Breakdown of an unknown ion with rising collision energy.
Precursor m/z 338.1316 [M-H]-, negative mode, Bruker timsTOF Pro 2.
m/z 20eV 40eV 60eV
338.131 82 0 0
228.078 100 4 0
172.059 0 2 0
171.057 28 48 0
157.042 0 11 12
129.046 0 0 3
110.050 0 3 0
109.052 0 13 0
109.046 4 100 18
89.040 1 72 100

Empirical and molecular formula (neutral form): C19H18FN3O2. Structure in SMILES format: CNC(=O)Cn1ccc2ccc(NC(=O)c3cc(C)ccc3F)cc21.
